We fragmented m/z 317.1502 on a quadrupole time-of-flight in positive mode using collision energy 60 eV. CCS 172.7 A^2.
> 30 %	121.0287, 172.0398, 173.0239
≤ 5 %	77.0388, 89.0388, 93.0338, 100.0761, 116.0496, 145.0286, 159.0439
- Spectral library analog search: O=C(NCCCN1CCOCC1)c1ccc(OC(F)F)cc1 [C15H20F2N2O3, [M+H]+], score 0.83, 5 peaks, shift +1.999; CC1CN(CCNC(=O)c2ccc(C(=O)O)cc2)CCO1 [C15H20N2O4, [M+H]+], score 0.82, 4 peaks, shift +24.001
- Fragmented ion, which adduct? [M+H]+
- What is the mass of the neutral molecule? 316.1423
- What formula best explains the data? C17H20N2O4
- What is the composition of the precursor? C17H21N2O4+
- IHD? 9
- Give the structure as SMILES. O=C(NCCCN1CCOCC1)c1coc2ccccc2c1=O
- Common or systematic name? N-[3-(morpholin-4-yl)propyl]-4-oxo-4H-chromene-3-carboxamide
